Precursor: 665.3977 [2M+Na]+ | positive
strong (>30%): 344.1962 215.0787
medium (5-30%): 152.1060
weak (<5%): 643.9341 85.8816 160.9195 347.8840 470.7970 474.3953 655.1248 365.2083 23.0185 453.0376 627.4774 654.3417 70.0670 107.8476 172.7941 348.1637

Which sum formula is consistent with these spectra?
C17H27N3O3
Structural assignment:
CCN(CC1CCCO1)C(=O)c1c(C)nc(C(C)(C)C)[nH]c1=O
Instrument:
Bruker timsTOF Pro 2
CE:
60 eV
CCS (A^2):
259.9
